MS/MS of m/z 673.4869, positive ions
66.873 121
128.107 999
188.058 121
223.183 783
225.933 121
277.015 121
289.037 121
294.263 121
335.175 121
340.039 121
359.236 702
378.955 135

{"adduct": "[2M+H]+", "formula": "C19H32N2O3", "smiles": "CC1(C(=O)NCC2(CNC(=O)C3(C)CCC3)CCOCC2)CCC1", "instrument": "Bruker timsTOF Pro 2", "collision_energy": "60 eV", "ccs": "269.4"}
